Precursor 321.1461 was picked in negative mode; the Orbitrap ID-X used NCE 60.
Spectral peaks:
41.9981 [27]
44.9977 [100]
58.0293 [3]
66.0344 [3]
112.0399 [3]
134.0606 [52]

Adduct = [M+HCOO]-
Candidate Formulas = C8H20N8OS (-0.7 ppm), C15H20N2O3 (+1.8 ppm), C12H21FN2O4 (-2.3 ppm), C13H25O4P (-4.2 ppm), C14H25ClO3 (-4.8 ppm); 7 CHNOPSFCl formulas within 5 ppm
Formula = C15H20N2O3
Fragments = 134.0606 C8H8NO-; 112.0399 C5H6NO2-; 66.0344 C4H4N-; 41.9981 CNO-
Smiles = O=C(NCCC1(O)CCC1)Nc1cccc2c1CCO2
